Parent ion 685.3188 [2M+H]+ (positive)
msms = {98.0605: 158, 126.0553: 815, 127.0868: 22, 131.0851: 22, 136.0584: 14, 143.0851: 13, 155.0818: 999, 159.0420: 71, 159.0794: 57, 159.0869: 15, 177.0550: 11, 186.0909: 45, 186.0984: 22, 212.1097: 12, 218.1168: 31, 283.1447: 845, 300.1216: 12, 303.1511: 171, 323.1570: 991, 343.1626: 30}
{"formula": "C17H21F3N2O2", "smiles": "CC(C)(CNC(=O)C1CCNC(=O)C1)c1ccc(C(F)(F)F)cc1", "name": "N-{2-methyl-2-[4-(trifluoromethyl)phenyl]propyl}-2-oxopiperidine-4-carboxamide", "instrument": "Bruker timsTOF Pro 2", "collision_energy": "60 eV", "ccs": "244.6"}
